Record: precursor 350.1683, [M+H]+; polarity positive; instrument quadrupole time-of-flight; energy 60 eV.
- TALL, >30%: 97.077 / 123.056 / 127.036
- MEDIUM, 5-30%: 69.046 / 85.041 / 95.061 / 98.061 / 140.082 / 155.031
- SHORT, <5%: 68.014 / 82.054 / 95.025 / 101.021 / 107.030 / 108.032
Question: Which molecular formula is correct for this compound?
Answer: C18H21F2N3O2
Question: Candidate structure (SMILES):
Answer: CCc1c(C(=O)NC2COc3cc(F)cc(F)c32)cnn1CC(C)C
